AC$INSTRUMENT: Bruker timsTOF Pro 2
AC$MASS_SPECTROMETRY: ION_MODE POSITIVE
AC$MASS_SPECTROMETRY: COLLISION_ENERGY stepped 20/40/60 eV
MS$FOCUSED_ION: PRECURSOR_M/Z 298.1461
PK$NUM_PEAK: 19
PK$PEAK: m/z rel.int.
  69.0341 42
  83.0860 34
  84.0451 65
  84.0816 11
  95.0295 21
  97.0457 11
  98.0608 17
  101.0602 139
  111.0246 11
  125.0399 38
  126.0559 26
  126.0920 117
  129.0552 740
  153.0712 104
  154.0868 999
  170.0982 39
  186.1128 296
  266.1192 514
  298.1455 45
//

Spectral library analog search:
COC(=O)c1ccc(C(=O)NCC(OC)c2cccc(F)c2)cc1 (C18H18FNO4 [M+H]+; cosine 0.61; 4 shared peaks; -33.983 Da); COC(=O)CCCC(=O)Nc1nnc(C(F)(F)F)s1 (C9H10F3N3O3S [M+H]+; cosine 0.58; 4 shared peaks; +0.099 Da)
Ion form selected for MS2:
[M+H]+
Which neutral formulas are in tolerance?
C15H20FNO4 (+4.0 ppm), C12H24FNO4S (-7.3 ppm), C9H21FN5O3P (+7.5 ppm), C11H22F2N3O2P (-9.9 ppm); 23 CHNOPSFCl formulas within 10 ppm
Assigned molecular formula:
C15H20FNO4
Structural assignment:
COC(=O)C(C)CC(=O)NCC(C)Oc1ccc(F)cc1
